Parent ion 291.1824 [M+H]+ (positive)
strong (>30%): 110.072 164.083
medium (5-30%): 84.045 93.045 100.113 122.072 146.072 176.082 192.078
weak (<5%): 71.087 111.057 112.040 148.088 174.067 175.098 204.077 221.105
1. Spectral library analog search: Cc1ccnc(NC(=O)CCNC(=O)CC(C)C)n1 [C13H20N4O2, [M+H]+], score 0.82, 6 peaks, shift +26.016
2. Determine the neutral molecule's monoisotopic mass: 290.1743
3. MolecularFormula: C15H22N4O2
4. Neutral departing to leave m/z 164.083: C7H13NO
5. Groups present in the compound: amide, lactam, pyrimidine
6. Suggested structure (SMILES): CCC(CC)N1CC(C(=O)Nc2nccc(C)n2)CC1=O
7. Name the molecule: N-(4-methylpyrimidin-2-yl)-5-oxo-1-(pentan-3-yl)pyrrolidine-3-carboxamide
8. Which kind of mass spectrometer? Bruker timsTOF Pro 2
9. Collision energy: 40 eV
10. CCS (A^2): 170.9
